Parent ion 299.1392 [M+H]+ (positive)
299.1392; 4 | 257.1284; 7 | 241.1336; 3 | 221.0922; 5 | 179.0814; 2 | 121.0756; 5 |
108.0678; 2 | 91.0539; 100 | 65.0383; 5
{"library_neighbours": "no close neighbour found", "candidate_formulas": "C9H20ClFN6O2 (-0.4 ppm), C17H18N2O3 (+0.6 ppm), C10H18N8OS (-1.7 ppm), C12H19ClN6O (+3.5 ppm); 17 CHNOPSFCl formulas within 5 ppm", "formula": "C17H18N2O3", "fragments": "257.1284 C15H17N2O2+, 241.1336 C15H17N2O+, 221.0922 C11H13N2O3+, 121.0756 C7H9N2+, 91.0539 C7H7+", "neutral_losses": "C2H2O (ketene) to 257.1284, C6H6 (benzene) to 221.0922", "diagnostic_ions": "91.0539 = benzyl/tropylium", "groups": "amide, benzene ring", "smiles": "CC(=O)Nc1ccc(NC(=O)COCc2ccccc2)cc1", "instrument": "Orbitrap ID-X", "collision_energy": "merged NCE 20/30/60"}
